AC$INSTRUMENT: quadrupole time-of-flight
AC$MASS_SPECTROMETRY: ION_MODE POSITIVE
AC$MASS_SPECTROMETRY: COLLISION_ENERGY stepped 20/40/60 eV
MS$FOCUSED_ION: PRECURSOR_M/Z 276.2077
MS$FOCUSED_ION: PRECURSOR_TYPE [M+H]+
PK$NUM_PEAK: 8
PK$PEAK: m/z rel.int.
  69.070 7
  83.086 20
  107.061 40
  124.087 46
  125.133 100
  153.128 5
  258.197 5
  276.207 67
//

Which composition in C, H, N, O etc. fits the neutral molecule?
C16H25N3O
Annotation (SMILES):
CC1CC(C(=O)NC(C)c2cnccn2)CC(C)(C)C1
Identity:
3,3,5-trimethyl-N-[(1R)-1-(pyrazin-2-yl)ethyl]cyclohexane-1-carboxamide
